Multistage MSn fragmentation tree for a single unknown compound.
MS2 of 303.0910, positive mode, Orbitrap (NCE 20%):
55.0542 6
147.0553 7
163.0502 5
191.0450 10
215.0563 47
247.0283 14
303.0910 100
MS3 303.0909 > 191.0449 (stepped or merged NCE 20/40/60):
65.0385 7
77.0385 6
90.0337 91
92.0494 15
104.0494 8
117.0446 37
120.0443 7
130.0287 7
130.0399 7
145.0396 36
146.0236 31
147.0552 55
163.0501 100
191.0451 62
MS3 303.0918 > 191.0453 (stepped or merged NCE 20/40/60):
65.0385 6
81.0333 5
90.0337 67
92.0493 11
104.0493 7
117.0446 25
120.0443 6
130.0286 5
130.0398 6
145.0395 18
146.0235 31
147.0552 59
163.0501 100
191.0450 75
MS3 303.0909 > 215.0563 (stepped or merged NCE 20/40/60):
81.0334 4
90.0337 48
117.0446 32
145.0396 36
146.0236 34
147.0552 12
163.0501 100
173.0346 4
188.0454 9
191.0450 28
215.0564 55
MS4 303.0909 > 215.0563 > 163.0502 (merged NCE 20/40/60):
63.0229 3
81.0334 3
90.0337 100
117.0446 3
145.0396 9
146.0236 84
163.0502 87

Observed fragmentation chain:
C14H15N4O2S+ -(C4H8S)-> C10H7N4O2+ -(C2N2)-> C8H7N2O2+
Ionization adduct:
[M+H]+
From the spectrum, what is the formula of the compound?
C14H14N4O2S
Annotation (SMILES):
CCCCSc1nc(=O)c2nc3ccccc3c(=O)n2[nH]1
